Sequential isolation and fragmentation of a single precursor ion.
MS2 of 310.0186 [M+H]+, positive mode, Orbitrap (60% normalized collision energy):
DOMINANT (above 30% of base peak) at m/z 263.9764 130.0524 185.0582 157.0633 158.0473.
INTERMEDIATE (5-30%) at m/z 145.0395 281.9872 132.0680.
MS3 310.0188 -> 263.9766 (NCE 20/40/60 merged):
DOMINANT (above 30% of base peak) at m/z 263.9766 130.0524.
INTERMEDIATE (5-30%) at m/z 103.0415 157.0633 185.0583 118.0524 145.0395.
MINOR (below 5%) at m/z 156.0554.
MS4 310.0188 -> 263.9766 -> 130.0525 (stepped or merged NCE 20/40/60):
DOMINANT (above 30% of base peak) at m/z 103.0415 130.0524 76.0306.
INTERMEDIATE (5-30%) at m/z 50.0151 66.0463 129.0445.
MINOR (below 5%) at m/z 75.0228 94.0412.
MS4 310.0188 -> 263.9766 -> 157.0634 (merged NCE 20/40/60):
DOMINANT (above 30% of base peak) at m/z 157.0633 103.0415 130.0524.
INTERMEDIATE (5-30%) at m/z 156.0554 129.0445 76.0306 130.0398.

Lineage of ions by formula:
C12H13BrN3O2+ -(C2H6O)-> C10H7BrN3O+ -(CBrO)-> C9H7N3+
Formula: C12H12BrN3O2
Smiles: CCOC(=O)c1cnn(-c2cccc(Br)c2)c1N
